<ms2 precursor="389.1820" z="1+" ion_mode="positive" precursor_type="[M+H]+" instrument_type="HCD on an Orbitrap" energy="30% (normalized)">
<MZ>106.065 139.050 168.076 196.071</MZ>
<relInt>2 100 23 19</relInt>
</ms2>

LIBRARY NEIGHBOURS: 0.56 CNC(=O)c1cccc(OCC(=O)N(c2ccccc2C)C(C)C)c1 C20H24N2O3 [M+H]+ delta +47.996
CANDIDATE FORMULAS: C19H24N4O5 (+0.1 ppm), C20H20N8O (-3.3 ppm), C13H33N4O3PS2 (+4.0 ppm); 47 CHNOPSFCl formulas within 5 ppm
FORMULA: C19H24N4O5
GROUPS: ester; amide; methoxy; benzene ring; pyrazole
SMILES: CCCCOC(=O)c1ccc(NC(=O)CNC(=O)c2cn(C)nc2OC)cc1
